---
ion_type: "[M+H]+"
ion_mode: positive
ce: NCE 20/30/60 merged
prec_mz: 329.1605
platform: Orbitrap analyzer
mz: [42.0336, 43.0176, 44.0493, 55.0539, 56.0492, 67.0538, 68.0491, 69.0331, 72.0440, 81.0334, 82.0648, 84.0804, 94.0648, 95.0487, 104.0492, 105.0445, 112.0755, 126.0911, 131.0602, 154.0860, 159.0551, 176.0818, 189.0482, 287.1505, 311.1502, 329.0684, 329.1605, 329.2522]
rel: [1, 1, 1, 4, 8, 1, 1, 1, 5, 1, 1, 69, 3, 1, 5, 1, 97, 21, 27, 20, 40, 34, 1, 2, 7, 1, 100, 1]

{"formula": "C17H20N4O3", "smiles": "CC(=O)N1CCC(C(=O)NCc2nccnc2-c2ccco2)CC1"}
